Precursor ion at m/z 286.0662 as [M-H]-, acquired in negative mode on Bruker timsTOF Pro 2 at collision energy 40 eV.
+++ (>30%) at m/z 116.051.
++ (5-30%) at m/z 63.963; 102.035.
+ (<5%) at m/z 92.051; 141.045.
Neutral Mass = 287.0728
Precursor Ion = C14H12N3O2S-
Fragments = 116.051 C8H6N-, 102.035 C7H4N-, 63.963 O2S-
Formula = C14H13N3O2S
Rdbe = 10
Groups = nitrile; sulfonamide; benzene ring; pyridine
Smiles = N#Cc1ccc(CS(=O)(=O)NCc2cccnc2)cc1
